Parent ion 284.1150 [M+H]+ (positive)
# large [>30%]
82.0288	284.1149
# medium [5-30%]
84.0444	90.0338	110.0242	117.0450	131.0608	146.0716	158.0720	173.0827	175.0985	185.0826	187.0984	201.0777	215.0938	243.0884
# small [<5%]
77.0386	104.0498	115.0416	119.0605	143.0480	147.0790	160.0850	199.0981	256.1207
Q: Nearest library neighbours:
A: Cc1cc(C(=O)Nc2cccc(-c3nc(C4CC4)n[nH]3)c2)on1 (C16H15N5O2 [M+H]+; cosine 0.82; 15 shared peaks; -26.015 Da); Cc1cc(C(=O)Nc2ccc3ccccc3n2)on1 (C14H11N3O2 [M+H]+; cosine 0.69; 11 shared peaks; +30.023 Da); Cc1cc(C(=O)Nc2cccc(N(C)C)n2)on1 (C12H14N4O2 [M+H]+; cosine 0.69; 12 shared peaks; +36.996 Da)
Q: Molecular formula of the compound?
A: C14H13N5O2
Q: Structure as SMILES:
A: Cc1cc(C(=O)Nc2cccc(-c3ncn(C)n3)c2)on1
Q: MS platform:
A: Bruker timsTOF Pro 2
Q: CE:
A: 20/40/60 eV combined
Q: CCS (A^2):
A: 173.4
